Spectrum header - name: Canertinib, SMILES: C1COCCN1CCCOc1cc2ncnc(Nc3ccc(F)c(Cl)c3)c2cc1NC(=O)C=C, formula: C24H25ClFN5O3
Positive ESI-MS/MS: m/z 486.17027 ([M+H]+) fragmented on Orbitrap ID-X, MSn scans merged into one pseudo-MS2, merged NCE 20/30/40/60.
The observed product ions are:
(56.04954 17) (C3H6N+)|(70.06515 9) (C4H8N+)|(72.08079 4) (C4H10N+)|(100.07570 64) (C5H10NO+)|(128.10700 100) (C7H14NO+)
